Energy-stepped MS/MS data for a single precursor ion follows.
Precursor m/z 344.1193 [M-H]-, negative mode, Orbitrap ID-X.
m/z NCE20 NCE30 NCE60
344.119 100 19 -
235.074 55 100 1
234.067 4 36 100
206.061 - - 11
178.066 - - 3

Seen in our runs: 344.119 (C21H15FN3O-) tops the low-energy scan, 234.067 (C14H8N3O-) tops the high-energy scan.
1. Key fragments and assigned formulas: 235.074 C14H9N3O-, 234.067 C14H8N3O-
2. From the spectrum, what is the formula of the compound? C21H16FN3O
3. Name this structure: LolCDE-IN-1
4. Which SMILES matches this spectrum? n1ccc(-c2cn[nH]c2-c2cccc(OCc3ccc(F)cc3)c2)cc1
